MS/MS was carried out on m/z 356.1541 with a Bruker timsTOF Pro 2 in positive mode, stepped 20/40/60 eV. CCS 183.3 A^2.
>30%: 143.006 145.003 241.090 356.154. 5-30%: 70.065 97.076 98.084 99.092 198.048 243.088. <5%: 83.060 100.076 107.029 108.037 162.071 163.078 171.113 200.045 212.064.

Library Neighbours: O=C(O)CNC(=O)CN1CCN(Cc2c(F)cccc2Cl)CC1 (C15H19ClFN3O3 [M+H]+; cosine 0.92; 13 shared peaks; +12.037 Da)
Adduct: [M+H]+
Formula: C17H23ClFN3O2
Fragments: 241.090 C12H15ClFN2+; 198.048 C10H10ClFN+; 143.006 C7H5ClF+; 107.029 C7H4F+; 99.092 C5H11N2+; 98.084 C5H10N2+; 97.076 C5H9N2+; 70.065 C4H8N+
Smiles: O=C(CN1CCN(Cc2ccc(F)cc2Cl)CC1)N1CCOCC1
